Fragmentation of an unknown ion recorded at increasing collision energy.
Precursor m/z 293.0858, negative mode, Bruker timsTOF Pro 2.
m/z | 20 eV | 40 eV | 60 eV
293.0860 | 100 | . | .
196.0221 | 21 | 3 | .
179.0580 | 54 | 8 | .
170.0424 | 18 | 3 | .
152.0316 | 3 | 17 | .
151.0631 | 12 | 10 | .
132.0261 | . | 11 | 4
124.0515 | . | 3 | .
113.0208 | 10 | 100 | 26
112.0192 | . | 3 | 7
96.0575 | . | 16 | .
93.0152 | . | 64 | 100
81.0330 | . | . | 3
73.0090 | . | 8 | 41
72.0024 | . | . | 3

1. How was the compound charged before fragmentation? [M-H]-
2. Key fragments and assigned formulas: 196.0221 C9H4F2NO2-; 179.0580 C7H7N4O2-; 170.0424 C8H6F2NO-; 152.0316 C8H4F2N-; 151.0631 C6H7N4O-; 113.0208 C6H3F2-
3. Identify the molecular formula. C13H12F2N4O2
4. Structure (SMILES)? Cn1cc(NC(=O)CNC(=O)c2cc(F)cc(F)c2)cn1
5. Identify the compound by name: 2-[(3,5-difluorophenyl)formamido]-N-(1-methyl-1H-pyrazol-4-yl)acetamide
